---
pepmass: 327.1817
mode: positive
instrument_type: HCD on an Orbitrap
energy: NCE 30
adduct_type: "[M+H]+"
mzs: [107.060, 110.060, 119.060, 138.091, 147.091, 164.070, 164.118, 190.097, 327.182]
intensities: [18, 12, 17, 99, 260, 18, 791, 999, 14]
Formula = C18H22N4O2
Smiles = CCOc1cccc(NC(=O)NC2CCN(c3ccccn3)C2)c1
